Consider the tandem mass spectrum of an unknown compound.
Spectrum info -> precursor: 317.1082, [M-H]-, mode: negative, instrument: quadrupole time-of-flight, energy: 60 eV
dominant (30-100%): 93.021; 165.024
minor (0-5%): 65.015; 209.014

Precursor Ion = C15H17N4O2S-
Formula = C15H18N4O2S
Rdbe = 9
Groups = ester; thiazole; alkyne
Smiles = C(#C)CC(OC(=O)c1sc(-c2nnc[nH]2)nc1C)C(C)(C)C
